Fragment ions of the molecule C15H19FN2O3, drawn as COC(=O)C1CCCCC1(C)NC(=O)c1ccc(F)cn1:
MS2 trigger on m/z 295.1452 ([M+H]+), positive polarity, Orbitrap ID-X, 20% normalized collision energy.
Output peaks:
'141.0459','100' C6H6FN2O+
'123.0804','49' C8H11O+
'263.1194','38' C14H16FN2O2+
'95.0854','36' C7H11+
'155.1067','10' C9H15O2+
'142.0299','8'
'295.1456','3' C15H20FN2O3+
